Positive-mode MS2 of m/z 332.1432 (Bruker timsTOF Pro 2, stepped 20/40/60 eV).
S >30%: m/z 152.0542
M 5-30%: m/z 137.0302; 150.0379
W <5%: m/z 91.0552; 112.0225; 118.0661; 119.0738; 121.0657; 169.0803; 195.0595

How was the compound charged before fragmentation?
[M+H]+
Neutral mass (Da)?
331.1354
Identify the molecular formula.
C17H21N3O2S
Calculated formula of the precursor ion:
C17H22N3O2S+
Product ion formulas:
152.0542 C8H10NS+; 150.0379 C8H8NS+; 137.0302 C7H7NS+
Inferred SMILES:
Cc1csc(C(NC(=O)NC(C)c2cccc(O)c2)C2CC2)n1
